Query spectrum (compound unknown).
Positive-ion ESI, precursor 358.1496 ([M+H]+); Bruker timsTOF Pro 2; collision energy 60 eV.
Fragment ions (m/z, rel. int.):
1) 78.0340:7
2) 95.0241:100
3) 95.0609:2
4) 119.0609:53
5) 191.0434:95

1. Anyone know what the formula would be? C15H18F3N5O2
2. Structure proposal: n1(CCC(F)(F)F)cc(C(=O)N2CC(OC)CC2c2ncc[nH]2)cn1
